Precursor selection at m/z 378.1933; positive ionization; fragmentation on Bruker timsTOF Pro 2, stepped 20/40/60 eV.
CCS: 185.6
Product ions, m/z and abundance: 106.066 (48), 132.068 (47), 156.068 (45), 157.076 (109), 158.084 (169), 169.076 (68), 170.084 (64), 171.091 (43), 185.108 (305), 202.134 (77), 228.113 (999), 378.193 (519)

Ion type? [M+H]+
Formula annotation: C21H23N5O2
Best-matching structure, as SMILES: NC(=O)c1ccc(CNC(=O)N2CCC(c3nc4ccccc4[nH]3)CC2)cc1
